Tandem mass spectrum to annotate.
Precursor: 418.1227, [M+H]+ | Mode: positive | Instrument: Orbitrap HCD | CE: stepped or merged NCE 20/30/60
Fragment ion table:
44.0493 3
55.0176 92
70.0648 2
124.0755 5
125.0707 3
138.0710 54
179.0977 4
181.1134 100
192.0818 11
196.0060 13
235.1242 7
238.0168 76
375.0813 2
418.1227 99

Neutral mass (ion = [M+H]+): 418.1227 - 1.0073 = 417.1154 Da.
Mass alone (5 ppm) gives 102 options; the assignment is C20H20FN3O4S, error -1.0 ppm, RDBE 12.
Diagnostic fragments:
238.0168 C10H8NO4S+, loss of C10H13FN2
196.0060 C8H6NO3S+, loss of C12H15FN2O
181.1134 C10H14FN2+, loss of C10H7NO4S
138.0710 C8H9FN+, loss of C12H12N2O4S
55.0176 C3H3O+, loss of C17H18FN3O3S
Likely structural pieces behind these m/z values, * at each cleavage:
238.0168 *C(=O)CCN1C(=O)c2ccccc2S1(=O)=O
196.0060 *CN1C(=O)c2ccccc2S1(=O)=O
181.1134 *N1CCN(c2ccccc2F)CC1
55.0176 *CCC(*)=O
Verdict: O=C(CCN1C(=O)c2ccccc2S1(=O)=O)N1CCN(c2ccccc2F)CC1 (formula C20H20FN3O4S).
